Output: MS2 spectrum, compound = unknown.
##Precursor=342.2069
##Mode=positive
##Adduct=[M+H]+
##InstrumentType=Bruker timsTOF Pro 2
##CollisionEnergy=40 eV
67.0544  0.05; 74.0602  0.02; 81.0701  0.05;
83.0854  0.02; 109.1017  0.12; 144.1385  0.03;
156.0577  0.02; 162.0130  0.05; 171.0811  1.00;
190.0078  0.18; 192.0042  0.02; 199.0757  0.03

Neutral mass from [M+H]+: 342.2069 - 1.0073 = 341.1996 Da.
Accurate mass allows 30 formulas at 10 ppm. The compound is C21H27NO3 (+1.6 ppm, 9 rings plus double bonds).
Here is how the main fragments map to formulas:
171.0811 C12H11O+, loss of C9H17NO2
109.1017 C8H13+, loss of C13H15NO3
81.0701 C6H9+, loss of C15H19NO3
67.0544 C5H7+, loss of C16H21NO3
Bond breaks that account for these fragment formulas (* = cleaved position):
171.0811 *Cc1cccc2ccc(OC)cc12
67.0544 *CC(*)C(C)C
What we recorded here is 2-(7-methoxynaphthalen-1-yl)-N-[2-(propan-2-yl)oxan-4-yl]acetamide, with formula C21H27NO3 and SMILES COc1ccc2cccc(CC(=O)NC3CCOC(C(C)C)C3)c2c1.
